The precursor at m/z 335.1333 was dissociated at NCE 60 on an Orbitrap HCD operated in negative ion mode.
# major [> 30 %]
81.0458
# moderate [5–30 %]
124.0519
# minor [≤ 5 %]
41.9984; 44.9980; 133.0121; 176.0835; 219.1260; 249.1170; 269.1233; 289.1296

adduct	[M+HCOO]-
fragments	124.0519 C5H6N3O-, 81.0458 C4H5N2-, 41.9984 CNO-
diagnostic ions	41.9984 = cyanate
formula	C12H17F3N4O
smiles	C1CC(NC(=O)c2cnc(C)[nH]2)CCN1CC(F)(F)F
